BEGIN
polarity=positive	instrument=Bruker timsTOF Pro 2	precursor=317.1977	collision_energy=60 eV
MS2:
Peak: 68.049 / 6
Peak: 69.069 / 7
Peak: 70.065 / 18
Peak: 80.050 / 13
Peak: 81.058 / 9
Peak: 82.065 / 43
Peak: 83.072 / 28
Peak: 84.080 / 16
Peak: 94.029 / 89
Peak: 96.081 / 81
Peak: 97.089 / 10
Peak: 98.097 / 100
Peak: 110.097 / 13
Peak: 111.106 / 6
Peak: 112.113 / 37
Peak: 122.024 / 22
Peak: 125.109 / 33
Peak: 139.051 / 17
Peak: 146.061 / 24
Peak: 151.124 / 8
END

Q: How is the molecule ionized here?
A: [M+H]+
Q: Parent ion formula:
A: C17H25N4O2+
Q: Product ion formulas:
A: 146.061 C9H8NO+, 125.109 C7H13N2+, 112.113 C7H14N+, 98.097 C6H12N+, 96.081 C6H10N+, 94.029 C5H4NO+, 83.072 C5H9N+, 82.065 C5H8N+
Q: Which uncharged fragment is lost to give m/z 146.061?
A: C8H17N3O
Q: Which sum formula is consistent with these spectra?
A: C17H24N4O2
Q: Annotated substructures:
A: amide; tertiary amine; nitrile; pyridine; piperidine
Q: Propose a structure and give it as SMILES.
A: CC(C)(C#N)CCN1CCC(Oc2ccnc(C(N)=O)c2)CC1
